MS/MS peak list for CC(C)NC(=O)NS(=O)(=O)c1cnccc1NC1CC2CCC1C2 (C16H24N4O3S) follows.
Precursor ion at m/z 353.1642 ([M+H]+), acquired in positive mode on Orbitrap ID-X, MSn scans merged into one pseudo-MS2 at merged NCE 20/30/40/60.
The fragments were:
#Ion m/z;rel_int [%];ion
55.054;11;C4H7+
67.054;11;C5H7+
81.045;21;C4H5N2+
95.085;17;C7H11+
157.007;38;C5H5N2O2S+
174.033;100;C5H8N3O2S+
200.012;18;C6H6N3O3S+
268.111;35;C12H18N3O2S+
